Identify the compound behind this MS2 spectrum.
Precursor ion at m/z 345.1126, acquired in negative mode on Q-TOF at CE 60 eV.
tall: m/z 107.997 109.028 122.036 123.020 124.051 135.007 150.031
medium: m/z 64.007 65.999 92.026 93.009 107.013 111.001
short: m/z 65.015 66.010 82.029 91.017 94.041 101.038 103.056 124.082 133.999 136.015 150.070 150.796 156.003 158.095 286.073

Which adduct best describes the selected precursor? [M-H]-
Neutral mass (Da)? 346.1197
Top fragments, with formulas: 150.031 C6H4N3O2-, 124.051 C5H6N3O-, 123.020 C5H3N2O2-, 122.036 C5H4N3O-, 111.001 C6H4Cl-
Which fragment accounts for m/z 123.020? C5H3N2O2-
Formula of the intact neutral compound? C17H19ClN4O2
What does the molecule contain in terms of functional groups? methoxy, urea, benzene ring, piperidine, pyrimidine, aryl chloride
Proposed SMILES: COc1nccc(NC(=O)N2CCC(c3ccc(Cl)cc3)CC2)n1
Putative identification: 4-(4-chlorophenyl)-N-(2-methoxypyrimidin-4-yl)piperidine-1-carboxamide
